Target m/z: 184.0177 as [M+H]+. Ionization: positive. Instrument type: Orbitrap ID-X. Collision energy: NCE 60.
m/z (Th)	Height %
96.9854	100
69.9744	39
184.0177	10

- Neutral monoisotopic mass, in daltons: 183.0102
- Formulas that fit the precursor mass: C6H5N3O2S (+1.0 ppm), C5H7ClFNO3 (+3.1 ppm), C4H7FNO4P (+4.1 ppm)
- What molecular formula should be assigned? C6H5N3O2S
- What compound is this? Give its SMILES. OC(=O)c1cn2nc(C)sc2n1
